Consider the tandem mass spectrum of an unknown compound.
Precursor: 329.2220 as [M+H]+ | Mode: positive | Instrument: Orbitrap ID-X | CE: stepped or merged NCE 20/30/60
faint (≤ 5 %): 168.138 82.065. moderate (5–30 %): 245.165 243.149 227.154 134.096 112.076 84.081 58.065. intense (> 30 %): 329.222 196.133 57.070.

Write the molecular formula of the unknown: C20H28N2O2
Annotation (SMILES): CC1Cc2ccccc2N1C(=O)C1CCN(C(=O)C(C)(C)C)CC1
